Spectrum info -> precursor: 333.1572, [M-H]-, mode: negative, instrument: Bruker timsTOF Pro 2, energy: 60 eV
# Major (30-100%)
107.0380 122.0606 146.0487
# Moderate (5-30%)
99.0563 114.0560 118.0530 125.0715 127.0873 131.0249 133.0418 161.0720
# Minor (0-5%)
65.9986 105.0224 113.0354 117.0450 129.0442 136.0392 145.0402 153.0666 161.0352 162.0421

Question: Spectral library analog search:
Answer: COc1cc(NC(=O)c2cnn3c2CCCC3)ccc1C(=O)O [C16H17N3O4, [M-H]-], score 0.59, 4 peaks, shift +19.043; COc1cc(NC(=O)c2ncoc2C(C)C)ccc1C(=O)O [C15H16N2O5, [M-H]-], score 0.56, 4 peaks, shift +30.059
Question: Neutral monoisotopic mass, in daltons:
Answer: 334.1641
Question: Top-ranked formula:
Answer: C16H22N4O4
Question: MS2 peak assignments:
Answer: 161.0720 C9H9N2O-; 146.0487 C8H6N2O-; 122.0606 C7H8NO-
Question: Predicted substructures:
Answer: amide, methoxy, pyridine, pyrrolidine
Question: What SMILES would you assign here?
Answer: CNC(=O)C1CCCN1C(=O)CNC(=O)c1cc(C)nc(OC)c1
